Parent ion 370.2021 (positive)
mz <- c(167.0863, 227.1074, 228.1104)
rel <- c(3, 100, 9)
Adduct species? [M+H]+. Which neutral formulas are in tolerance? C15H24F5N5 (-1.0 ppm), C13H29FN5O4P (+1.9 ppm), C22H27NO4 (+2.2 ppm), C14H31N3O6S (+4.0 ppm), C15H32NO7P (+8.6 ppm); 44 CHNOPSFCl formulas within 10 ppm. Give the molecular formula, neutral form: C22H27NO4. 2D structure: COc1ccc(CN2CCOC3(CCOC3)C2)cc1OCc1ccccc1. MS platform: Bruker timsTOF Pro 2. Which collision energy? 20 eV. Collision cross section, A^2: 184.0.
